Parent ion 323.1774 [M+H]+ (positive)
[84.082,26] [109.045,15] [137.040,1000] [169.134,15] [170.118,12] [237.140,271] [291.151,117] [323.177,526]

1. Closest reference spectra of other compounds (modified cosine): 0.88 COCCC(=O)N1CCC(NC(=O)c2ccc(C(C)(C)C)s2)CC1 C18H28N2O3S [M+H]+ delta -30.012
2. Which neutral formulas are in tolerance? C19H27ClO2 (+0.5 ppm), C17H23FN2O3 (+2.6 ppm), C17H26N2O2S (-4.3 ppm), C14H27FN2O3S (-7.8 ppm); 30 CHNOPSFCl formulas within 10 ppm
3. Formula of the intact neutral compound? C17H23FN2O3
4. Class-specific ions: 84.082 = tetrahydropyridinium (piperidine type)
5. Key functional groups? amide, methoxy, benzene ring, piperidine, aryl fluoride
6. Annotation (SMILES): COCCC(=O)N1CCC(NC(=O)c2ccc(F)cc2C)CC1
7. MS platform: Bruker timsTOF Pro 2
8. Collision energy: 20 eV
9. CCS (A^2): 176.5
